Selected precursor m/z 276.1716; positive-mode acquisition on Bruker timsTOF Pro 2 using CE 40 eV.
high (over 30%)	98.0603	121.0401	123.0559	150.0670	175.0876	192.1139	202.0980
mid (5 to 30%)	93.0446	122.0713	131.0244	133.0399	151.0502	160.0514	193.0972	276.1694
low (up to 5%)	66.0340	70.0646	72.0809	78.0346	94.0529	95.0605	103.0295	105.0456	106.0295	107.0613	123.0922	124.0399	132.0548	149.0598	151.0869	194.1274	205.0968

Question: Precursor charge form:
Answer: [M+H]+
Question: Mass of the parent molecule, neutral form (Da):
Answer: 275.1634
Question: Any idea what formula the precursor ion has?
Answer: C15H22N3O2+
Question: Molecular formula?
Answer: C15H21N3O2
Question: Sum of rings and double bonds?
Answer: 7
Question: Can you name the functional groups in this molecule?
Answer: amide; pyridine
Question: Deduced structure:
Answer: CC1CN(C(=O)c2ccc(NC(=O)C(C)(C)C)nc2)C1
